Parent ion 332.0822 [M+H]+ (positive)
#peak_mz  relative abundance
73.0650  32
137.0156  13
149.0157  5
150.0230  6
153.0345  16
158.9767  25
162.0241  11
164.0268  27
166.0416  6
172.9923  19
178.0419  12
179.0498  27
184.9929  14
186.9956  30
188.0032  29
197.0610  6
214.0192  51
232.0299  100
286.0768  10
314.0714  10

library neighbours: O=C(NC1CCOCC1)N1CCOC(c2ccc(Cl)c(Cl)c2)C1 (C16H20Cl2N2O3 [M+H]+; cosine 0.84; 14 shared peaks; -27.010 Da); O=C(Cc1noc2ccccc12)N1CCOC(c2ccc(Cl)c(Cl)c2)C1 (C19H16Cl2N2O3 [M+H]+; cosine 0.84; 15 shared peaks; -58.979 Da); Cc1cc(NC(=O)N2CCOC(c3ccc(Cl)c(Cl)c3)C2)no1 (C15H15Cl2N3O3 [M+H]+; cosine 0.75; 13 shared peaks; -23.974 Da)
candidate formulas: C14H11ClFN7 (+0.2 ppm), C15H19Cl2NO3 (+2.2 ppm), C19H10FN3O2 (-2.4 ppm), C13H17NO7S (+7.1 ppm); 76 CHNOPSFCl formulas within 10 ppm
formula: C15H19Cl2NO3
name: 1-[2-(3,4-dichlorophenyl)morpholin-4-yl]-3-hydroxy-2,2-dimethylpropan-1-one
smiles: CC(C)(CO)C(=O)N1CCOC(c2ccc(Cl)c(Cl)c2)C1
instrument: Bruker timsTOF Pro 2
collision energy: 40 eV
ccs: 179.1
